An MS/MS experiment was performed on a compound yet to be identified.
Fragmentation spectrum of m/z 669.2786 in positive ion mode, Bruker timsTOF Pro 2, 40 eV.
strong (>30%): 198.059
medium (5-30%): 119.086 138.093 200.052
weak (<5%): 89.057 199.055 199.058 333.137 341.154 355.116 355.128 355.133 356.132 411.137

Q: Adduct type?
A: [2M+H]+
Q: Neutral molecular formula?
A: C17H22N2O3S
Q: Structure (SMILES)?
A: COc1cc(C)ccc1NC(C)c1ccc(NS(C)(=O)=O)cc1
